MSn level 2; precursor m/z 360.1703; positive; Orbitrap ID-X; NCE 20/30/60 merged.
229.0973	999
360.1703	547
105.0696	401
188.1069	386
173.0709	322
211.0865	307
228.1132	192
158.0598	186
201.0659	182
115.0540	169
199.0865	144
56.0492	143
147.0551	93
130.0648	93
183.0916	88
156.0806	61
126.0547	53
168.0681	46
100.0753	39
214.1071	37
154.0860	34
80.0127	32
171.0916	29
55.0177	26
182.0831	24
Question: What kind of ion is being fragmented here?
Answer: [M+H]+
Question: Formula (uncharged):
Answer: C22H21N3O2
Question: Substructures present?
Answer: amide; benzene ring
Question: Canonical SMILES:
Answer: Cc1ccccc1CC(=O)N1CC(n2nc(-c3ccccc3)ccc2=O)C1
